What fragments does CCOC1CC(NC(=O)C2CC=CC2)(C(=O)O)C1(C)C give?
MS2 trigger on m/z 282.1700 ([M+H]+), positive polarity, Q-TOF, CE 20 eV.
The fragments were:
strong (>30%): 142.123 [C8H16NO+] 188.129 [C9H18NO3+] 236.165 [C14H22NO2+]
medium (5-30%): 95.050 [C6H7O+] 96.082 [C6H10N+] 124.077 [C7H10NO+] 125.061 [C7H9O2+] 142.087 [C7H12NO2+] 170.119 [C9H16NO2+] 264.161 [C15H22NO3+] 282.171 [C15H24NO4+]
weak (<5%): 143.107 [C8H15O2+]
